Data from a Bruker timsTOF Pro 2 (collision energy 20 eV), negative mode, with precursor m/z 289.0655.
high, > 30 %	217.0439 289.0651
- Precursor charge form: [M-H]-
- Formula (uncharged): C14H14N2O3S
- Assigned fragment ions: 217.0439 C11H9N2OS-
- Structure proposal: Cc1nc(-c2cccc(C(=O)NCCC(=O)O)c2)cs1
